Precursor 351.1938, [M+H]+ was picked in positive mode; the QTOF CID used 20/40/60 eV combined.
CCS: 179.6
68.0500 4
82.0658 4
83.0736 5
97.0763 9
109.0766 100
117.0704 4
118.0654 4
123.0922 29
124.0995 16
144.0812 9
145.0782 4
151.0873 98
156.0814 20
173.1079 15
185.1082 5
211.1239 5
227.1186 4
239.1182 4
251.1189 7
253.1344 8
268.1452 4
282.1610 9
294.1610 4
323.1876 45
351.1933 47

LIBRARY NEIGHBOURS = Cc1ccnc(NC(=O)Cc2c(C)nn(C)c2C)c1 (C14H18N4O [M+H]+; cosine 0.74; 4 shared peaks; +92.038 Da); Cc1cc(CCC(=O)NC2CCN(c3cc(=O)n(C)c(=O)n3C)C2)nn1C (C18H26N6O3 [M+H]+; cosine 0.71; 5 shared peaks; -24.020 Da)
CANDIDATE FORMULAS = C18H27ClN4O (-2.3 ppm), C19H22N6O (+2.9 ppm), C15H30N2O5S (-2.9 ppm), C11H23F5N6O (+3.3 ppm), C12H27N6O4P (+9.7 ppm); 41 CHNOPSFCl formulas within 10 ppm
FORMULA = C19H22N6O
FRAGMENTS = 151.0873 C8H11N2O+; 124.0995 C7H12N2+; 123.0922 C7H11N2+; 109.0766 C6H9N2+; 97.0763 C5H9N2+; 83.0736 C5H9N+; 82.0658 C5H8N+; 68.0500 C4H6N+
SMILES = Cc1nn(C)cc1CCC(=O)N1CC(n2cc(-c3ccccc3)nn2)C1
